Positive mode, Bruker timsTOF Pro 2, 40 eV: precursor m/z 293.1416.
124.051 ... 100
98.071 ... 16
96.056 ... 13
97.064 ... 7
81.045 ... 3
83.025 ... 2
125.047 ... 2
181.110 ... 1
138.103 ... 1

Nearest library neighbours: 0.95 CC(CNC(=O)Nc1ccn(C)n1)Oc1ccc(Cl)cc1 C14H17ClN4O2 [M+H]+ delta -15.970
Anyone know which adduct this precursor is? [M+H]+
Q: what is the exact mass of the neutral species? 292.1336
What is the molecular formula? C14H17FN4O2
Formula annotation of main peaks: 124.051 C5H6N3O+; 98.071 C4H8N3+; 96.056 C4H6N3+
Molecular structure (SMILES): c1ccc(F)c(OC(C)CNC(=O)Nc2ccn(C)n2)c1
